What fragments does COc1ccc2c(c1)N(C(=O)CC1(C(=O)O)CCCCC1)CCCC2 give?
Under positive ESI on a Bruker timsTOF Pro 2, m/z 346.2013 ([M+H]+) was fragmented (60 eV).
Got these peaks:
strong (>30%): 135.081 [C9H11O+]
medium (5-30%): 91.055 [C7H7+] 105.070 [C8H9+]
weak (<5%): 77.039 [C6H5+] 79.055 [C6H7+] 103.055 [C8H7+] 146.073 [C10H10O+]
CCS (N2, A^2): 175.6
